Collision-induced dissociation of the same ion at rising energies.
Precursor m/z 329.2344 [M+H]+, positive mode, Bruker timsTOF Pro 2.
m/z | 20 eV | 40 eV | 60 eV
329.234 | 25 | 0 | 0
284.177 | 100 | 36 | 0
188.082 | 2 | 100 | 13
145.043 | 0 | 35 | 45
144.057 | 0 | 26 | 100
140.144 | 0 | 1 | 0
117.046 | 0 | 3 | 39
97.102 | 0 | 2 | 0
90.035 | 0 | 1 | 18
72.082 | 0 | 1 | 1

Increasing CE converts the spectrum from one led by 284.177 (C17H22N3O+) to one led by 144.057 (C8H6N3+).
Fragment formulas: 284.177 C17H22N3O+, 188.082 C10H10N3O+, 144.057 C8H6N3+, 117.046 C7H5N2+
Assigned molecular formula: C19H28N4O
Suggested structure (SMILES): CN(C)CCN(CC1CCCCC1)C(=O)c1cccc2cn[nH]c12
